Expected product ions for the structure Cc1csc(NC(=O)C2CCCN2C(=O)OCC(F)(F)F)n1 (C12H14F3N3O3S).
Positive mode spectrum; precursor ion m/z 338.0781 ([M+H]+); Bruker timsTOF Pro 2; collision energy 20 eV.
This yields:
- HIGH, > 30 %: 196.0585 [C7H9F3NO2+] 238.0652 338.0788 [C12H15F3N3O3S+]
- MID, 5–30 %: 70.0656 [C4H8N+] 141.0122 [C5H5N2OS+] 241.0261
- LOW, ≤ 5 %: 115.0326 [C4H7N2S+]
CCS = 169.3
